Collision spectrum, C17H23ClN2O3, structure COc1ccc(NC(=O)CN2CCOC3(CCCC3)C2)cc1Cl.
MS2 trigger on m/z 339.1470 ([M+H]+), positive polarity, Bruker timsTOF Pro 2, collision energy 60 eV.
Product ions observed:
# Dominant [> 30 %]
77.039 [C6H5+] 79.055 [C6H7+] 81.071 [C6H9+] 110.097 [C7H12N+] 154.123 [C9H16NO+] 155.014 170.037 [C8H9ClNO+]
# Intermediate [5–30 %]
72.045 [C3H6NO+] 74.061 [C3H8NO+] 94.066 [C6H8N+] 124.113 [C8H14N+] 148.040 [C8H6NO2+]
Collision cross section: 187.3
